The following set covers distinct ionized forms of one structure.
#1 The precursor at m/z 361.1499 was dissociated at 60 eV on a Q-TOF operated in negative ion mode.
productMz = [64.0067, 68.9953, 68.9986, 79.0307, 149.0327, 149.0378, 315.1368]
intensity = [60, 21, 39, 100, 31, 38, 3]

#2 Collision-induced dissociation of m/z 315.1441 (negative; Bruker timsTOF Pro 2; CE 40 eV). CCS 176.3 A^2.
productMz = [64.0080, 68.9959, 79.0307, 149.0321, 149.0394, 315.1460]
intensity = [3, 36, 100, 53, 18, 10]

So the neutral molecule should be 316.1517 from 361.1499 as [M+HCOO]-, 316.1514 from 315.1441 as [M-H]-.
{"formula": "C14H19F3N4O", "fragments": "from the [M-H]- precursor, 149.0321 C5H4F3N2-; 79.0307 C4H3N2-; 68.9959 CF3-", "smiles": "Cn1nc(C(F)(F)F)cc1CNC(=O)C1CC2CC(N)C2C1"}
